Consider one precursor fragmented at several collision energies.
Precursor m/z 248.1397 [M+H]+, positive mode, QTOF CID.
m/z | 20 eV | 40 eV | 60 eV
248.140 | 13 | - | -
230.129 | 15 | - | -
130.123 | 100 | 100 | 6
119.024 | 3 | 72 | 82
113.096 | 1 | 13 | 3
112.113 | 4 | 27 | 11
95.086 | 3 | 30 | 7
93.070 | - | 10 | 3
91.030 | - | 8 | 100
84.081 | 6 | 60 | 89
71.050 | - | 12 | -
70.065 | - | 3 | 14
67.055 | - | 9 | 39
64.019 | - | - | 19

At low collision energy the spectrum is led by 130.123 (C7H16NO+); at high energy, 91.030 (C5H3N2+) takes over.
Note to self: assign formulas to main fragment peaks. 230.129 C13H16N3O+; 130.123 C7H16NO+; 119.024 C6H3N2O+; 113.096 C7H13O+; 112.113 C7H14N+; 95.086 C7H11+; 91.030 C5H3N2+; 84.081 C5H10N+
Predicted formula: C13H17N3O2
SMILES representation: N#Cc1c[nH]c(C(=O)N2CCCCC2CCO)c1
